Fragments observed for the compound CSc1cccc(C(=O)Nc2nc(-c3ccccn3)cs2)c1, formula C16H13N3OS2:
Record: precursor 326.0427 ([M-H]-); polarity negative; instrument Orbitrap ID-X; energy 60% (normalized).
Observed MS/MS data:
(108.0033,19) = C6H4S- / (134.0063,18) = C7H4NS- / (164.9704,6) / (175.0201,100) / (176.0041,51) / (177.0119,57) / (179.9700,5) / (191.0276,76) / (202.0071,6) = C9H4N3OS- / (270.0042,7) / (278.0385,21) = C15H8N3OS- / (311.0184,8) = C15H9N3OS2-
